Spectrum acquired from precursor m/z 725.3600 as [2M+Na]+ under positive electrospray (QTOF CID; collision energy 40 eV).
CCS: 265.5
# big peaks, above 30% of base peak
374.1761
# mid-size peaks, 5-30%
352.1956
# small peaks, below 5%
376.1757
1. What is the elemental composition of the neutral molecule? C19H29NO3S
2. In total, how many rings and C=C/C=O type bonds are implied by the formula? 6
